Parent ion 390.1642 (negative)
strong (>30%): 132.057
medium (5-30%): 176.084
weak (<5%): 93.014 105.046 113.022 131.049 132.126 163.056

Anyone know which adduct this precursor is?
[M-H]-
Formula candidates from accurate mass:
C20H23F2N3O3 (+1.9 ppm), C11H29N5O8S (-5.6 ppm), C13H28F3N5OS2 (+7.0 ppm); 98 CHNOPSFCl formulas within 10 ppm
Neutral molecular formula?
C20H23F2N3O3
Assigned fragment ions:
132.057 C7H6N3-; 105.046 C6H5N2-; 93.014 C6H2F-
In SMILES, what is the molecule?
C1CC(NC(=O)c2n[nH]c3c2CC(C)OC3C)(c2ccc(F)cc2F)CCO1
MS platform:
Bruker timsTOF Pro 2
Energy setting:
60 eV
CCS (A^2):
196.9
